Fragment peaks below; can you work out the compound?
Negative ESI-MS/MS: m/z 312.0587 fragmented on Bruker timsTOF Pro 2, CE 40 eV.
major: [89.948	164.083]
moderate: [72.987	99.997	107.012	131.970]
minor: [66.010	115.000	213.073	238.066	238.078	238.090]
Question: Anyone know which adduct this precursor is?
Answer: [M-H]-
Question: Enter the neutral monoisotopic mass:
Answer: 313.0667
Question: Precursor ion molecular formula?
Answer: C11H14N5O2S2-
Question: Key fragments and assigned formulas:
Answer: 131.970 C2H2N3S2-, 99.997 C2H2N3S-
Question: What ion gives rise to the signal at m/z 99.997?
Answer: C2H2N3S-
Question: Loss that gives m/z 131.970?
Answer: C9H12N2O2
Question: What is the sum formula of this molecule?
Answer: C11H15N5O2S2
Question: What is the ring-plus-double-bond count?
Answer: 7
Question: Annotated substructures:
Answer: amide; thioether
Question: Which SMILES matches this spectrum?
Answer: CC(C)(C)c1cc(NC(=O)CSc2nnc(N)s2)on1
Question: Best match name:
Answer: 2-[(5-amino-1,3,4-thiadiazol-2-yl)sulfanyl]-N-(3-tert-butyl-1,2-oxazol-5-yl)acetamide
